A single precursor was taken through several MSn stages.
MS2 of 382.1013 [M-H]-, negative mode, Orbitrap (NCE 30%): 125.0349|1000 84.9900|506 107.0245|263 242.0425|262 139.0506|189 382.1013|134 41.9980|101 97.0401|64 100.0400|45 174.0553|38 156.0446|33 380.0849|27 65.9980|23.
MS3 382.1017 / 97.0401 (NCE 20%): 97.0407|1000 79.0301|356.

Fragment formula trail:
C17H15F3N3O4-, minus C13H10F3NO3 gives C4H5N2O-
Question: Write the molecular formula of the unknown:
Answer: C17H16F3N3O4
Question: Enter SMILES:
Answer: COC(=O)c1cnn(CC(=O)NC2(c3ccc(OC(F)(F)F)cc3)CC2)c1
